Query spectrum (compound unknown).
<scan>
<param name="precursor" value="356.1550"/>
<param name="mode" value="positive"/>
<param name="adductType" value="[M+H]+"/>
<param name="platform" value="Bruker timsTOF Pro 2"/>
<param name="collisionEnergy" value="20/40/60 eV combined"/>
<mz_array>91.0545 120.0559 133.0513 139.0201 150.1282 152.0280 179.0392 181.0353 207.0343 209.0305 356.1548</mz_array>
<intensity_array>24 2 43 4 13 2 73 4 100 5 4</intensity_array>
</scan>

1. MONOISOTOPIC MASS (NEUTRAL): 355.1467
2. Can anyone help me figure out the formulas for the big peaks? 207.0343 C8H7N4OS+, 179.0392 C7H7N4S+, 133.0513 C6H5N4+
3. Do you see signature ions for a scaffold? 91.0545 = benzyl/tropylium
4. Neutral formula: C18H21N5OS
5. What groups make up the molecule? amide; thioether; benzene ring; pyrazole; pyrimidine
6. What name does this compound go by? N-benzyl-2-({1-methyl-1H-pyrazolo[3,4-d]pyrimidin-4-yl}sulfanyl)-N-(propan-2-yl)acetamide
7. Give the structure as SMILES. CC(C)N(Cc1ccccc1)C(=O)CSc1ncnc2c1cnn2C
